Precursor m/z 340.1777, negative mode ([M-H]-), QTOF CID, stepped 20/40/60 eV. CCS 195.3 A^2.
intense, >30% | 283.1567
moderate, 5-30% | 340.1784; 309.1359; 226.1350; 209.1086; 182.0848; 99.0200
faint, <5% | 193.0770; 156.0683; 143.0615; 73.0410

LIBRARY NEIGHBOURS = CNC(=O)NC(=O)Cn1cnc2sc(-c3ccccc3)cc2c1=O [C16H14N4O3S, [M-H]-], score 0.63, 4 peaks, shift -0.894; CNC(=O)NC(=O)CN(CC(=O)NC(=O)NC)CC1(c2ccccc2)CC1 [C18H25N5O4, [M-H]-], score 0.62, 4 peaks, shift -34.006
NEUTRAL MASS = 341.1852
CANDIDATE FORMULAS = C18H23N5O2 (-0.6 ppm), C12H28ClN5O4 (+5.8 ppm), C18H28FNO2S (+7.3 ppm); 29 CHNOPSFCl formulas within 10 ppm
FORMULA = C18H23N5O2
PRECURSOR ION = C18H22N5O2-
FRAGMENTS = 309.1359 C17H17N4O2-, 283.1567 C16H19N4O-, 226.1350 C14H16N3-, 209.1086 C14H13N2-, 99.0200 C3H3N2O2-
SMILES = CNC(=O)NCC(=O)N1CCCCC1c1nc(-c2ccccc2)c[nH]1
NAME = 3-methyl-1-{2-oxo-2-[2-(4-phenyl-1H-imidazol-2-yl)piperidin-1-yl]ethyl}urea
